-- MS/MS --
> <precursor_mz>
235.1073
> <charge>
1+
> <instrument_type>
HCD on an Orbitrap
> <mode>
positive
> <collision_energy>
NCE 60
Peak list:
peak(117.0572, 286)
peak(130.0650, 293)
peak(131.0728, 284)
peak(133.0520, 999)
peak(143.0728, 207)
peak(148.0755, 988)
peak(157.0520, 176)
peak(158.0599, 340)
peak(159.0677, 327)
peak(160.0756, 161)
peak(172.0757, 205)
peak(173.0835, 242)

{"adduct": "[M+H]+", "candidate_formulas": "C10H16F2N2S (-0.9 ppm), C12H14N2O3 (-1.8 ppm), C7H14F4N2O2 (+3.8 ppm); 5 CHNOPSFCl formulas within 5 ppm", "formula": "C12H14N2O3", "fragments": "173.0835 C11H11NO+; 159.0677 C10H9NO+; 158.0599 C10H8NO+; 148.0755 C9H10NO+; 133.0520 C8H7NO+; 131.0728 C9H9N+; 130.0650 C9H8N+; 117.0572 C8H7N+", "diagnostic_ions": "130.0650 = indolylmethyl (quinolinium)", "rdbe": "7", "class": "Organoheterocyclic compounds > Indoles and derivatives", "np_class": "Amino acids and Peptides > Small peptides", "smiles": "COc1ccc2[nH]cc(CC(N)C(=O)O)c2c1", "name": "5-Methoxy-dl-tryptophan", "reported_from": "Solanum lycopersicum"}
